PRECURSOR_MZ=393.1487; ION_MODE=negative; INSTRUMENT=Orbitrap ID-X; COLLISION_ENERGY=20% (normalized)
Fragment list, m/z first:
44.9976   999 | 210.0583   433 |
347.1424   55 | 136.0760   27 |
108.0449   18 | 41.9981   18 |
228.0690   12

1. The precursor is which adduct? [M+HCOO]-
2. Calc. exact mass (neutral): 348.1508
3. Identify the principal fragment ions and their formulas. 347.1424 C18H23N2O3S-
4. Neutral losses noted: CH2O2 (formic acid from the adduct) to 347.1424
5. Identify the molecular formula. C18H24N2O3S
6. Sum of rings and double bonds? 8
7. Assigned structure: CCOc1ccccc1NC(=O)NCCC(CCO)c1cccs1
